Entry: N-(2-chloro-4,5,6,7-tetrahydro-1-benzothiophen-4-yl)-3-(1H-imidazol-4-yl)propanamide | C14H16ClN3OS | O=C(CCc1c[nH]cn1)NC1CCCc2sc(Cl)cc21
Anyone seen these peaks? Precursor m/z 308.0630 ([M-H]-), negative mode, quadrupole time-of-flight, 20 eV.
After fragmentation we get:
(138.0676, 100) C6H8N3O-
(308.0636, 50) C14H15ClN3OS-
(120.0572, 19) C6H6N3-
(121.0410, 10) C6H5N2O-
(150.0377, 8) C8H8NS-
Ion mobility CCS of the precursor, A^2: 171.6
